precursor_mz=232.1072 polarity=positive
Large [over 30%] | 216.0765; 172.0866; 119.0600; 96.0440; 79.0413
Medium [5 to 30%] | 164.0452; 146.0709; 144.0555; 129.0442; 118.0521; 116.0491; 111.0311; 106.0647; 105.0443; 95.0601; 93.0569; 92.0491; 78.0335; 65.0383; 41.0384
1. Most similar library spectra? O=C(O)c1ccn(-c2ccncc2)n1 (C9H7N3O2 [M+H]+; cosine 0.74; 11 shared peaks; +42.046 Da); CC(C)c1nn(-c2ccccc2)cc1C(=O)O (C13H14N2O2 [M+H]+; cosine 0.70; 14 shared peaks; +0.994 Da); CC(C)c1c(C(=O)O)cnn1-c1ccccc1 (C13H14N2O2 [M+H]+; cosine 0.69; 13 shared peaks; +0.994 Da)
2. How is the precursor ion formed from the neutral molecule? [M+H]+
3. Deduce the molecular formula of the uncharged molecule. C12H13N3O2
4. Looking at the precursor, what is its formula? C12H14N3O2+
5. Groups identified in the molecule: carboxylic acid, pyridine, pyrazole
6. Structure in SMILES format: CC(C)c1cc(C(=O)O)nn1-c1ccncc1
7. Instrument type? Orbitrap ID-X
8. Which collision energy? NCE 60%
